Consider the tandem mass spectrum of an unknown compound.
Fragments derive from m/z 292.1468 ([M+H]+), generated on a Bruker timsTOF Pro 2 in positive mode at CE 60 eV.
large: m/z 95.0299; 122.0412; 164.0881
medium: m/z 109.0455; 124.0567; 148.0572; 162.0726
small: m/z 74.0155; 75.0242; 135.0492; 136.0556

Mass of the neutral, [M+H]+ basis: 292.1468 - 1.0073 = 291.1395 Da
Formula: C15H18FN3O2, +4.2 ppm, RDBE 8 (one of 22 candidates at 10 ppm).
Reading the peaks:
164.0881 C10H11FN+, loss of C5H8N2O2
162.0726 C10H9FN+, loss of C5H10N2O2
148.0572 C9H7FN+, loss of C6H12N2O2
136.0556 C8H7FN+, loss of C7H12N2O2
135.0492 C8H6FN+, loss of C7H13N2O2
124.0567 C7H7FN+, loss of C8H12N2O2
122.0412 C7H5FN+, loss of C8H14N2O2
109.0455 C7H6F+, loss of C8H13N3O2; fluorobenzyl
95.0299 C6H4F+, loss of C9H15N3O2
Answer: N-[1-(3-fluorophenyl)-2-oxopiperidin-3-yl]azetidine-1-carboxamide; C15H18FN3O2; O=C(NC1CCCN(c2cccc(F)c2)C1=O)N1CCC1
